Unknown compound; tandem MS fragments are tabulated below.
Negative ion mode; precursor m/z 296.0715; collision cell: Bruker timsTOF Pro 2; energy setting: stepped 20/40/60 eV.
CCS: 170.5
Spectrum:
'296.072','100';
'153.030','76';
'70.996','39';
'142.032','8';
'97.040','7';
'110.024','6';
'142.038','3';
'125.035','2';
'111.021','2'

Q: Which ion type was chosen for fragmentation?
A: [M-H]-
Q: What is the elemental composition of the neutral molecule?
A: C12H15N3O4S
Q: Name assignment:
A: N-(2,6-dioxopiperidin-3-yl)-2-(methoxymethyl)-4-methyl-1,3-thiazole-5-carboxamide
Q: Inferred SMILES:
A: COCc1nc(C)c(C(=O)NC2CCC(=O)NC2=O)s1
